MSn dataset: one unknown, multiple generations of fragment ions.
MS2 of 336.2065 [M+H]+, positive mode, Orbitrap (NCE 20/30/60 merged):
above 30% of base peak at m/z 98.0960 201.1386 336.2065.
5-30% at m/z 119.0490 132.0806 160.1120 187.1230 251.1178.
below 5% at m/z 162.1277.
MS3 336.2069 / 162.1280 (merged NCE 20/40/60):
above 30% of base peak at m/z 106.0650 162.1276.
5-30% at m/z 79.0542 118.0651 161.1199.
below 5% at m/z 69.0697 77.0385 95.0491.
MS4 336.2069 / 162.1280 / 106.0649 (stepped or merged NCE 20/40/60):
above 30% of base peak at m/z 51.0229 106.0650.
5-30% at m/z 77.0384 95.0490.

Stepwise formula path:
C21H26N3O+, minus C10H10N2O gives C11H16N+, minus C4H8 gives C7H8N+
Q: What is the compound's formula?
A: C21H25N3O
Q: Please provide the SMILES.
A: CC(=NNC(=O)c1ccccc1C)c1ccc(N2CCCCC2)cc1
